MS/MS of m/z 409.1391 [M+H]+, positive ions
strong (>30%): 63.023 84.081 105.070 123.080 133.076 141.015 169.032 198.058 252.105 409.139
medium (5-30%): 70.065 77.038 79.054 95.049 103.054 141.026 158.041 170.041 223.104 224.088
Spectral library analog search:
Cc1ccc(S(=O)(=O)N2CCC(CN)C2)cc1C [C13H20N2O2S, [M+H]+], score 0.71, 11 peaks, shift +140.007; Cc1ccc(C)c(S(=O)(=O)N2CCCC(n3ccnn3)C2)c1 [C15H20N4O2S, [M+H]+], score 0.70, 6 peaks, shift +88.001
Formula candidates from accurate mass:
C20H22F2N2O3S (-0.2 ppm), C21H15F3N6 (+1.9 ppm), C14H18FN10O2P (-4.3 ppm); 95 CHNOPSFCl formulas within 5 ppm
Neutral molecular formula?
C20H22F2N2O3S
Putative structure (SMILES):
Cc1ccc(C)c(S(=O)(=O)N2CCCC2CNC(=O)c2c(F)cccc2F)c1
Which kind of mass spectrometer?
Orbitrap ID-X, MSn scans merged into one pseudo-MS2
Which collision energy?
merged NCE 20/30/40/60
